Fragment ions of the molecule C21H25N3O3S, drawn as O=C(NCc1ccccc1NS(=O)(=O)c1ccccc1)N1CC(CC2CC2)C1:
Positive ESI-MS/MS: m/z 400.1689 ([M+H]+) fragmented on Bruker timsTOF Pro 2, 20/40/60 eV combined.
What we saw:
(67.0541 7) C5H7+
(77.0381 7) C6H5+
(95.0856 18) C7H11+
(112.1124 46) C7H14N+
(121.0764 9) C7H9N2+
(147.0554 10) C8H7N2O+
(148.0628 8) C8H8N2O+
(155.1185 22) C8H15N2O+
(165.0700 5)
(167.0733 44)
(167.1181 6) C9H15N2O+
(180.0811 31)
(182.0970 100)
(246.0588 24) C13H12NO2S+
(259.1681 10)
(400.1697 46) C21H26N3O3S+
